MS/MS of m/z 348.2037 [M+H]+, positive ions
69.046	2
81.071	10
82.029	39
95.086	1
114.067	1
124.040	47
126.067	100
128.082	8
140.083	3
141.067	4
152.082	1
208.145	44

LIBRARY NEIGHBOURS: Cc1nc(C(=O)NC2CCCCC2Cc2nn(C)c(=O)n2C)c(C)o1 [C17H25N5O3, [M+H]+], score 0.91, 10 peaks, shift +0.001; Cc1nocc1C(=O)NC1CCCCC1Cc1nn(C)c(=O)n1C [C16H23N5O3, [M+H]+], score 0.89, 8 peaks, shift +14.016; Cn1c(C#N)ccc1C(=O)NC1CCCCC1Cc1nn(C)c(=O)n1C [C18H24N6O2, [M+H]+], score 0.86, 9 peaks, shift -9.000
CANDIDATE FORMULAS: C17H25N5O3 (+2.0 ppm), C15H27F2N5S (+2.6 ppm), C13H29F3N3O2P (+4.2 ppm), C11H27F2N5O5 (-4.6 ppm), C17H25F4N3 (-5.9 ppm); 24 CHNOPSFCl formulas within 10 ppm
FORMULA: C17H25N5O3
GROUPS: amide
SMILES: Cc1noc(C)c1C(=O)NC1CCCCC1Cc1nn(C)c(=O)n1C
INSTRUMENT: Bruker timsTOF Pro 2
COLLISION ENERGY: 40 eV
CCS: 186.2
